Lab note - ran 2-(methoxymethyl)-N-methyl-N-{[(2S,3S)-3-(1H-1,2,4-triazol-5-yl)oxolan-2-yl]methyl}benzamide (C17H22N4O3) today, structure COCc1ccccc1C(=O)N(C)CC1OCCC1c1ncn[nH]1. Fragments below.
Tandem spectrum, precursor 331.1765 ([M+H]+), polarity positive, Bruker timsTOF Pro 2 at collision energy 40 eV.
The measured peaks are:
S, over 30%: 119.050, 149.060
M, 5 to 30%: 91.055, 110.072, 148.077, 152.083
Ion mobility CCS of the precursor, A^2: 173.2
